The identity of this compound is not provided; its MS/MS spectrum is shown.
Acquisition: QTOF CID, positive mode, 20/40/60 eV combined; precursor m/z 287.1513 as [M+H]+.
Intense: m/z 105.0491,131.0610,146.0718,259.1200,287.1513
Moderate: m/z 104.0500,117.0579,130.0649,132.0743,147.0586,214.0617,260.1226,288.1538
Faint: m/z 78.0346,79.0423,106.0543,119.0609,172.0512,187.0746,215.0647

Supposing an [M+H]+ ion, M works out to 287.1513 - 1.0073 = 286.1440 Da.
Got 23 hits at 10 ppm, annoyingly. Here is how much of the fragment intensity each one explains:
C8H18N10S +1.3 ppm, 68%
C15H18N4O2 +3.7 ppm, 74%
C10H19ClN8 +6.7 ppm, 45%
Result: C15H18N4O2 explains the most MS/MS signal at +3.7 ppm, RDBE 9.
Product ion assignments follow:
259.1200 C13H15N4O2+, loss of ethylene (C2H4)
214.0617 C11H8N3O2+, loss of C4H11N
146.0718 C8H8N3+, loss of C7H11NO2
130.0649 C9H8N+, loss of C6H11N3O2
119.0609 C7H7N2+, loss of C8H12N2O2
117.0579 C8H7N+, loss of C7H12N3O2
104.0500 C7H6N+, loss of C8H13N3O2
79.0423 C5H5N+, loss of C10H14N3O2
The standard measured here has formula C15H18N4O2 and structure CCNC(=O)Cc1nc(C2(c3ccncc3)CCC2)no1.
